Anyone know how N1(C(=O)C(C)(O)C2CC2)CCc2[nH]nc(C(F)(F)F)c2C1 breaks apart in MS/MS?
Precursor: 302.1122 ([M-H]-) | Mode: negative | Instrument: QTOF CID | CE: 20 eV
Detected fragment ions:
128.0716 (3)
161.0328 (7)
190.0599 (19)
198.0492 (6)
218.0545 (79)
282.1066 (4)
302.1125 (100)
